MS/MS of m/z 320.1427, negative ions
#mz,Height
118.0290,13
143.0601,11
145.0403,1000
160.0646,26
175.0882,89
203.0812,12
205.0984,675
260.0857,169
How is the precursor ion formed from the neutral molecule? [M-H]-. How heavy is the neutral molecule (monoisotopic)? 321.1511. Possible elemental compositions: C14H25FNO4P (-1.7 ppm), C15H25ClFNO3 (-2.3 ppm), C16H23N3O2S (-3.5 ppm), C24H19N (-5.5 ppm), C19H19N3O2 (+7.0 ppm); 36 CHNOPSFCl formulas within 10 ppm. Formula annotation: C16H23N3O2S. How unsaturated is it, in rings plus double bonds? 7. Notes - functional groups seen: alcohol, methoxy, benzene ring. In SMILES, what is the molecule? COc1ccc(C(CCO)Nc2nc(CC(C)C)ns2)cc1. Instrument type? Bruker timsTOF Pro 2. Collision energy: 40 eV. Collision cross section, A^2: 204.0.
